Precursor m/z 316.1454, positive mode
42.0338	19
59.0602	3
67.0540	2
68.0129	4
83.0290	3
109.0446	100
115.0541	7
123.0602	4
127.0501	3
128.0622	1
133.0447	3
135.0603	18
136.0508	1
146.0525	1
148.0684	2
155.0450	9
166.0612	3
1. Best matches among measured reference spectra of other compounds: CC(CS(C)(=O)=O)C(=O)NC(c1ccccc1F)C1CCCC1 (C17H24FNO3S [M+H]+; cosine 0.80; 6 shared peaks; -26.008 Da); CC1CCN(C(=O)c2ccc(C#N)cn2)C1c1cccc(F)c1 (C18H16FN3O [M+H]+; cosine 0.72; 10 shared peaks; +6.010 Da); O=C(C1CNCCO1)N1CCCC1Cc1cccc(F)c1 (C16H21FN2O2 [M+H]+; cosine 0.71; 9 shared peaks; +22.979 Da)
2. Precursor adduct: [M+H]+
3. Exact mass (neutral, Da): 315.1383
4. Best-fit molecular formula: C17H18FN3O2
5. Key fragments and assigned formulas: 135.0603 C9H8F+; 133.0447 C9H6F+; 123.0602 C8H8F+; 115.0541 C9H7+; 109.0446 C7H6F+; 68.0129 C3H2NO+; 42.0338 C2H4N+
6. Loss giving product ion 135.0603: C8H11N3O2
7. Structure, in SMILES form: COc1cc(C(=O)N2CCCC2Cc2ccc(F)cc2)ncn1
8. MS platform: Orbitrap ID-X
9. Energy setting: NCE 60
